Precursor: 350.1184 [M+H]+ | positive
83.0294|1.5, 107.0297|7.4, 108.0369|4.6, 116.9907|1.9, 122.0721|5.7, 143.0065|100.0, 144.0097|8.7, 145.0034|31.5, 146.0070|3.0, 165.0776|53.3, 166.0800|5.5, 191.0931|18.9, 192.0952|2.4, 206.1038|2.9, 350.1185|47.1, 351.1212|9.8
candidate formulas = C16H17ClFN5O (+1.6 ppm), C19H15F4NO (+6.1 ppm), C11H23ClF2N3O3P (-6.4 ppm), C13H17F2N3O6 (+7.4 ppm), C14H19N7S2 (-9.2 ppm); 86 CHNOPSFCl formulas within 10 ppm
formula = C16H17ClFN5O
smiles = c1c(F)ccc(CN2CCN(c3ccc(C(N)=O)nn3)CC2)c1Cl
instrument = Bruker timsTOF Pro 2
collision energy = stepped 20/40/60 eV
ccs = 183.3
